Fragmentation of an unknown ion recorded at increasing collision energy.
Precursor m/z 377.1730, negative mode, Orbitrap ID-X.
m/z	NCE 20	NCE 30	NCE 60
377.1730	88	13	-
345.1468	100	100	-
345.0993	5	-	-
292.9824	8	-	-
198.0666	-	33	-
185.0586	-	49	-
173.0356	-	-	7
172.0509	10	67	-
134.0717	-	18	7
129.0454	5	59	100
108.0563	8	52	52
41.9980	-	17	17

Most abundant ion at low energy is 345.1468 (C19H17N6O-); at high energy it is 129.0454 (C8H5N2-).
- What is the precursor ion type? [M-H]-
- Major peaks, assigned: 345.1468 C19H17N6O-; 198.0666 C11H8N3O-; 172.0509 C9H6N3O-; 134.0717 C7H8N3-; 129.0454 C8H5N2-; 108.0563 C5H6N3-; 41.9980 CNO-
- What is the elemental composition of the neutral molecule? C20H22N6O2
- Give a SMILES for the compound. COC1CC(CNC(=O)c2cnc3cnccc3c2)N(c2cc(C)ncn2)C1
- Structure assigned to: N-{[(2S,4S)-4-methoxy-1-(6-methylpyrimidin-4-yl)pyrrolidin-2-yl]methyl}-1,7-naphthyridine-3-carboxamide
